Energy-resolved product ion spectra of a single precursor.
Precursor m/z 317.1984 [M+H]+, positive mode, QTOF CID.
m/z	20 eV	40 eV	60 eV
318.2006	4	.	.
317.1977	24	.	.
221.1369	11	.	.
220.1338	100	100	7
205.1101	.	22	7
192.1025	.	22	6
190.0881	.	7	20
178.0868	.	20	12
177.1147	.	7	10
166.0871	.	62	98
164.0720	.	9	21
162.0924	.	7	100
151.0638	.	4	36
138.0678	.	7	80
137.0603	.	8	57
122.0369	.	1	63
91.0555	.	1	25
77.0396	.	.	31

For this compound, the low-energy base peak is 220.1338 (C13H18NO2+) and the high-energy base peak is 162.0924 (C10H12NO+).
{"fragments": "220.1338 C13H18NO2+; 192.1025 C11H14NO2+; 190.0881 C11H12NO2+; 178.0868 C10H12NO2+; 177.1147 C9H13N4+; 166.0871 C9H12NO2+; 164.0720 C9H10NO2+; 162.0924 C10H12NO+", "formula": "C17H24N4O2", "smiles": "c1(OC)cc(OC)cc(N2CCC(NCc3cc[nH]n3)CC2)c1"}
